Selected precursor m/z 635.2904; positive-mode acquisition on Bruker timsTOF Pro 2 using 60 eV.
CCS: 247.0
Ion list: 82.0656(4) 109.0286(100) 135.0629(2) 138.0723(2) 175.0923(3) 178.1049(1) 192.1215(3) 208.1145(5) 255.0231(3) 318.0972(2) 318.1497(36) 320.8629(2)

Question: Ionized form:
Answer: [2M+H]+
Question: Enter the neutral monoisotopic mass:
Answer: 317.1427
Question: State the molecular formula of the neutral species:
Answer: C18H20FNO3
Question: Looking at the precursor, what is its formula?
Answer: C36H41F2N2O6+
Question: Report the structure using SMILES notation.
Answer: Cc1occc1C(=O)N1CCC(CO)(Cc2ccc(F)cc2)C1
Question: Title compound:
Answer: {3-[(4-fluorophenyl)methyl]-1-(2-methylfuran-3-carbonyl)pyrrolidin-3-yl}methanol
